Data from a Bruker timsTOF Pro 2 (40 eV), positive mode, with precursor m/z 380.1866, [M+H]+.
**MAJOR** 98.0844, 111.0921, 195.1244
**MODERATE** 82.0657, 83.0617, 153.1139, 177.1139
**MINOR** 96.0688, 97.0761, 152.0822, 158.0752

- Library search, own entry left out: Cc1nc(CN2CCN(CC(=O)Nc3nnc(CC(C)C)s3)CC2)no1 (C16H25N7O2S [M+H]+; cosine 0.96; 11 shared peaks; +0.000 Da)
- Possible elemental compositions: C16H25N7O2S (+0.7 ppm), C10H27F2N7O4S (-5.3 ppm), C16H22FN7O3 (+6.6 ppm), C12H26F4N5O2P (+8.7 ppm), C17H30FNO5S (-9.4 ppm); 67 CHNOPSFCl formulas within 10 ppm
- What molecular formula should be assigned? C16H25N7O2S
- Annotated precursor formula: C16H26N7O2S+
- Output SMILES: CCCCc1nnc(NC(=O)CN2CCN(Cc3noc(C)n3)CC2)s1
